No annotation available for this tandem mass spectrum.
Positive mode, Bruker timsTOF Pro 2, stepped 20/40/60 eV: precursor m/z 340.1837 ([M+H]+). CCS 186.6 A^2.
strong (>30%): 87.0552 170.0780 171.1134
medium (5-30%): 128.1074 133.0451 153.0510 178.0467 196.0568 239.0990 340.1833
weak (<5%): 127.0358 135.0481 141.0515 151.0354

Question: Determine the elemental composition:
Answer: C17H23F2N3O2
Question: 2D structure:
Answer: CC(C)(C)C(=O)NCCNC(=O)N1CCc2c(F)ccc(F)c2C1
